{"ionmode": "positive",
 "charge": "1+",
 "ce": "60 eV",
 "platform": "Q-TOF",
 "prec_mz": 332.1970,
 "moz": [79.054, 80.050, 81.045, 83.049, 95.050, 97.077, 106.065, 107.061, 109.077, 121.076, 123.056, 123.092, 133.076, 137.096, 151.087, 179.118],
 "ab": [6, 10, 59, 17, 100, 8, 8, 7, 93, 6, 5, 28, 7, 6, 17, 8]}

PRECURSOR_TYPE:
[M+H]+
Determine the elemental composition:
C18H25N3O3
Give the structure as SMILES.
CCn1cc(C2OCCCC2NC(=O)CCc2ccc(C)o2)cn1
